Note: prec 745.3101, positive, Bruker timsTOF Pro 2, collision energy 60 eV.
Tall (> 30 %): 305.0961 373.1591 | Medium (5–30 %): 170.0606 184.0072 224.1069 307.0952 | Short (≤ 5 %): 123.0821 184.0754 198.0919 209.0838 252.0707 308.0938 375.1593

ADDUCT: [2M+H]+
FORMULA: C20H24N2O3S
FRAGMENTS: 224.1069 C15H14NO+; 184.0072 C7H6NO3S+
SMILES: Cc1cccc(NC(=O)c2cccc(S(=O)(=O)NC3CCCC3)c2)c1C
NAME: 3-(cyclopentylsulfamoyl)-N-(2,3-dimethylphenyl)benzamide
